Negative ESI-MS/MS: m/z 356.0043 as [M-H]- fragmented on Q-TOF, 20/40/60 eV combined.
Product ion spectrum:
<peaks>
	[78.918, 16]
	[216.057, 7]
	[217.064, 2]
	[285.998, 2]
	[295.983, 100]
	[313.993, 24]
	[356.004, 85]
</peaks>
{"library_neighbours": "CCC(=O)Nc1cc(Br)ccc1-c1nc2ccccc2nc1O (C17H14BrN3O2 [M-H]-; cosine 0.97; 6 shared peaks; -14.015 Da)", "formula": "C16H12BrN3O2", "precursor_ion": "C16H11BrN3O2-", "fragments": "313.993 C14H9BrN3O-, 295.983 C14H7BrN3-, 216.057 C14H6N3-, 78.918 Br-", "neutral_losses": "C2H2O (ketene) to 313.993", "groups": "amide, benzene ring, aryl bromide", "smiles": "CC(=O)Nc1cc(Br)ccc1-c1nc2ccccc2nc1O"}
